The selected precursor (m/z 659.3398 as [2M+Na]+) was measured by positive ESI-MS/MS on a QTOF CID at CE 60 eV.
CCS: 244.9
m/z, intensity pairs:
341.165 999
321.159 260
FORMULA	C15H24F2N2O3
SMILES	CNC(=O)C1(COC)CCCN1C(=O)C1CCC(F)(F)CC1
